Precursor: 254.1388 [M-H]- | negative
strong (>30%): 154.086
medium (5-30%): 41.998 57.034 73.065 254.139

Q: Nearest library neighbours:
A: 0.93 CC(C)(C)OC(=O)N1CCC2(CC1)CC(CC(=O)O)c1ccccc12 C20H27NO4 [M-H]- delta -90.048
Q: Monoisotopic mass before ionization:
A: 255.1471
Q: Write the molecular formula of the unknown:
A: C13H21NO4
Q: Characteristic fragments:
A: 41.998 = cyanate
Q: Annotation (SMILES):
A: CC(C)(C)OC(=O)N1CC2CCCC2(C(=O)O)C1
Q: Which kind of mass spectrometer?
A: Orbitrap ID-X
Q: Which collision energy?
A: NCE 45
